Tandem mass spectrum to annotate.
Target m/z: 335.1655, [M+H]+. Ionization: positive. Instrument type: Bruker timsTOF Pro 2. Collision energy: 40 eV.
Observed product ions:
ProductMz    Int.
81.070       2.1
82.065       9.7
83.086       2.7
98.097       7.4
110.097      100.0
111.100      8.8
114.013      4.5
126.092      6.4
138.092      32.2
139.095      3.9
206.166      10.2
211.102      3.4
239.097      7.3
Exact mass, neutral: 334.1576
Assigned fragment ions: 206.166 C12H20N3+, 138.092 C8H12NO+, 110.097 C7H12N+, 98.097 C6H12N+, 82.065 C5H8N+
Which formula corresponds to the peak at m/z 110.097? C7H12N+
What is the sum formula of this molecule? C15H22N6OS
How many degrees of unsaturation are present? 8
2D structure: Cc1cc(C)n(CC2CCCCN2CC(=O)Nc2nncs2)n1
